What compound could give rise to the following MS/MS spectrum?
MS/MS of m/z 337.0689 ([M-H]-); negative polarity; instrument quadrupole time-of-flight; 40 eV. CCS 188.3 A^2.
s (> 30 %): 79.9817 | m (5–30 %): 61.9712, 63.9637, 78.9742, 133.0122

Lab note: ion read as [M-H]-, so M = 337.0689 + 1.0073 = 338.0762 Da.
109 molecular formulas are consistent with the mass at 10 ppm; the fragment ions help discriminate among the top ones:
C9H17F3N2O6S +0.7 ppm, 100%
C15H18N2O3S2 +0.9 ppm, 100%
C12H19FN2O4S2 -2.5 ppm, 100%
Fragment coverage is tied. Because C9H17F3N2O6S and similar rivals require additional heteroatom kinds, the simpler C15H18N2O3S2 is chosen (+0.9 ppm; RDBE 8).
Main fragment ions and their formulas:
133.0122 C8H5S-, loss of C7H12N2O3S
79.9817 H2NO2S-, loss of C15H15NOS
78.9742 HNO2S-, loss of C15H16NOS
63.9637 O2S-, loss of C15H17N2OS
61.9712 NOS-, loss of C15H17NO2S
Annotated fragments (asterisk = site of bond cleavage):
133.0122 *c1cc2ccccc2s1
79.9817 *S(N)(=O)=O
78.9742 *S(N)(=O)=O
Confirmed: c1cccc2sc(C(=O)N3CCC(CS(N)(=O)=O)CC3)cc12 (C15H18N2O3S2).
